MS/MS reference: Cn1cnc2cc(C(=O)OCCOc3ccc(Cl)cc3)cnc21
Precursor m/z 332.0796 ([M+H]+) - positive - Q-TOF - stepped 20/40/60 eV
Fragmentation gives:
# Ion m/z	relative abundance	Ion
332.080	999	C16H15ClN3O3+
178.062	538	C8H8N3O2+
133.064	405
132.056	169	C7H6N3+
160.051	42
160.088	32	C9H10N3+
93.046	31
161.095	24
204.078	21
